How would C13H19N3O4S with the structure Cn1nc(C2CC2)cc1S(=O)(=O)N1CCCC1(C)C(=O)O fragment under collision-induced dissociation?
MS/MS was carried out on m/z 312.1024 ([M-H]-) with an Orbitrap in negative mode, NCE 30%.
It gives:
m/z  Abundance
54.0344  12
99.0446  3
121.0765  53
165.0662  5
185.0382  100
200.0492  7
